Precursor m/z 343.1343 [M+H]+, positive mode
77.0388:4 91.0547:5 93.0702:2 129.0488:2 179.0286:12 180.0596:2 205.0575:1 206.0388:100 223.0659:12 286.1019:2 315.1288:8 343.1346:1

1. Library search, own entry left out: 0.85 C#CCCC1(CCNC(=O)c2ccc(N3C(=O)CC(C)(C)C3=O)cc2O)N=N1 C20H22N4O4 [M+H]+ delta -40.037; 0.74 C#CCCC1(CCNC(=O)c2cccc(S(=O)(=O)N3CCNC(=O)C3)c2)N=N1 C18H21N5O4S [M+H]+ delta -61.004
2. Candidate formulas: C16H18N6OS (+2.2 ppm), C15H19F5O3 (+4.6 ppm), C12H18N6O6 (-5.1 ppm), C14H24ClFO6 (+7.2 ppm), C10H23N4O7P (-10.0 ppm); 72 CHNOPSFCl formulas within 10 ppm
3. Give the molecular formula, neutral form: C16H18N6OS
4. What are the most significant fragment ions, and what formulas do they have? 315.1288 C16H19N4OS+, 223.0659 C9H11N4OS+, 206.0388 C9H8N3OS+, 91.0547 C7H7+, 77.0388 C6H5+
5. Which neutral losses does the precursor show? N2 (nitrogen) to 315.1288
6. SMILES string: C#CCCC1(CCNC(=O)c2cnn(-c3nc(CC)cs3)c2)N=N1
7. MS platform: Bruker timsTOF Pro 2
8. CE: 20 eV
9. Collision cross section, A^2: 187.9
